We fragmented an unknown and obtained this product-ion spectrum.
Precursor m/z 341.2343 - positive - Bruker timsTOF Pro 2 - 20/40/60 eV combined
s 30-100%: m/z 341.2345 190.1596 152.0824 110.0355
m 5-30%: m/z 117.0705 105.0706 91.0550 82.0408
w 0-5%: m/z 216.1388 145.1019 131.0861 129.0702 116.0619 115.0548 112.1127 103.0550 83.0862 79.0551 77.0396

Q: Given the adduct [M+H]+, what is the neutral mass? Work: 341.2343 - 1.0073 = 340.2270 Da.
My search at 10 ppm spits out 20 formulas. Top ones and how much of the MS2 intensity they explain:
C12H30ClFN8 +1.2 ppm, 52%
C17H29FN4O2 -1.3 ppm, 97%
C20H28N4O +2.1 ppm, 99%
C13H25FN10 +6.6 ppm, 38%
C17H32N4OS -7.8 ppm, 97%
Coverage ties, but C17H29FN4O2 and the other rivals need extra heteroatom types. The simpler C20H28N4O is right (+2.1 ppm; RDBE 9).
Fragment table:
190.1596 C13H20N+, loss of C7H9N3O
152.0824 C7H10N3O+, loss of C13H19N
131.0861 C10H11+, loss of C10H18N4O
117.0705 C9H9+, loss of C11H20N4O
110.0355 C4H4N3O+, loss of C16H25N
105.0706 C8H9+, loss of C12H20N4O
91.0550 C7H7+, loss of C13H22N4O
82.0408 C3H4N3+, loss of C17H25NO
Candidate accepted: CCCn1nccc1NC(=O)N1CCCC(C)(c2ccccc2)CC1, C20H28N4O.
